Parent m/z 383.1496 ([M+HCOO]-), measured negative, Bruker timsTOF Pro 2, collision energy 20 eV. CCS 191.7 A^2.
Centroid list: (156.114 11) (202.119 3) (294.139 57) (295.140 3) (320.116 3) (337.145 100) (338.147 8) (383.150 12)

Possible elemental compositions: C16H23ClN4O2 (+1.3 ppm), C15H23N4O3P (+1.8 ppm), C22H20F2O (+9.4 ppm); 53 CHNOPSFCl formulas within 10 ppm
Provide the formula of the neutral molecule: C16H23ClN4O2
Interpreted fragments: 337.145 C16H22ClN4O2-, 294.139 C15H21ClN3O-, 156.114 C7H14N3O-
What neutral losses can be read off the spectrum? CH2O2 (formic acid from the adduct) to 337.145
Structure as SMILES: CC(NC(=O)N1CCCC(CNC(N)=O)C1)c1cccc(Cl)c1
